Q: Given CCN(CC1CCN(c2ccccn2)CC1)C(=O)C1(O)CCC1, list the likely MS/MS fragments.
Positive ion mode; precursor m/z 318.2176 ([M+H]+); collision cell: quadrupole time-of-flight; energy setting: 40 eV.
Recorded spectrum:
(175.1233) 100
(107.0606) 15
(121.0763) 7
(147.0917) 4
(173.1074) 3
(95.0604) 2
(290.1864) 2
Collision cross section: 173.9
